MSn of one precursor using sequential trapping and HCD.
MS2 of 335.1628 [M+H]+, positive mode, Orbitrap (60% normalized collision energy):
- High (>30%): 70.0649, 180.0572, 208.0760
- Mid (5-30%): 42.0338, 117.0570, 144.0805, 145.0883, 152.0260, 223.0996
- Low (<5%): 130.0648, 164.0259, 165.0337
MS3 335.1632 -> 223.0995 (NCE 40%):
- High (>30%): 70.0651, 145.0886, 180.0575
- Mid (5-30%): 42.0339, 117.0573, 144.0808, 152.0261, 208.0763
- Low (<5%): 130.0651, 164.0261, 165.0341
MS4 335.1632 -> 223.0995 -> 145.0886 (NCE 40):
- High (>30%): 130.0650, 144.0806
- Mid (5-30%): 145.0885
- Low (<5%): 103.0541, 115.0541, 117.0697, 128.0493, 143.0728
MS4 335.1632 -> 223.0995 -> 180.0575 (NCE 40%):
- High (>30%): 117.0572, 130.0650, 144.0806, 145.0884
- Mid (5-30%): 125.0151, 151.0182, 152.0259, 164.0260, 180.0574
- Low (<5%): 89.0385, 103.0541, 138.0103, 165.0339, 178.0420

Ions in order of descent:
C17H24ClN4O+ -(C5H8N2O)-> C12H16ClN2+ -(C2H5ClN)-> C10H11N+
C17H24ClN4O+ -(C5H8N2O)-> C12H16ClN2+ -(C2H5N)-> C10H11ClN+
Empirical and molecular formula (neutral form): C17H23ClN4O
Candidate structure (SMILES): Cc1ccc(Cl)cc1N1CCN(Cc2nc(C(C)C)no2)CC1
